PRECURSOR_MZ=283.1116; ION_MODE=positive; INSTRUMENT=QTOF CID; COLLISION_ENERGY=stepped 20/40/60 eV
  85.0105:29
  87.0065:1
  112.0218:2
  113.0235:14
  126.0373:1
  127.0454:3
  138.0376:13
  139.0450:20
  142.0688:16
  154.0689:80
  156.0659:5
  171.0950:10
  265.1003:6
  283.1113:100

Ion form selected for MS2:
[M+H]+
Which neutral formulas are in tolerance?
C13H18N2O3S (+1.8 ppm), C11H15FN6S (-7.0 ppm), C12H21Cl2FN2 (-8.0 ppm); 30 CHNOPSFCl formulas within 10 ppm
Based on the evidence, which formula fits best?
C13H18N2O3S
Proposed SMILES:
CC(C)c1nc(CCNC(=O)C2CC2C(=O)O)cs1
Chemical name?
2-({2-[2-(propan-2-yl)-1,3-thiazol-4-yl]ethyl}carbamoyl)cyclopropane-1-carboxylic acid
